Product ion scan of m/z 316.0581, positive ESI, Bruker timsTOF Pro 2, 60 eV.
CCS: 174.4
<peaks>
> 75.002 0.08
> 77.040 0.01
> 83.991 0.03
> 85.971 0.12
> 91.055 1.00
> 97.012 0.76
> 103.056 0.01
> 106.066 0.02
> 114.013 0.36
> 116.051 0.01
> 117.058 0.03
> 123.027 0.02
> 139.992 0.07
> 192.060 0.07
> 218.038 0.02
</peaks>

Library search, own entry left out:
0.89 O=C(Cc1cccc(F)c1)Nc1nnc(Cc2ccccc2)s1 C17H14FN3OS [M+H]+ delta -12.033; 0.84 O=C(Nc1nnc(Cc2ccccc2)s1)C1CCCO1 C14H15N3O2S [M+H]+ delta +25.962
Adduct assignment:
[M+H]+
Monoisotopic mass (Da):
315.0500
Molecular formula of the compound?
C15H13N3OS2
Any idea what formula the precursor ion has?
C15H14N3OS2+
Interpreted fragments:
114.013 C3H4N3S+, 97.012 C5H5S+, 91.055 C7H7+
Compute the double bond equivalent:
11
Common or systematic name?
N-(5-benzyl-1,3,4-thiadiazol-2-yl)-2-(thiophen-2-yl)acetamide
Top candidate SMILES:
c1(Cc2nnc(NC(=O)Cc3cccs3)s2)ccccc1
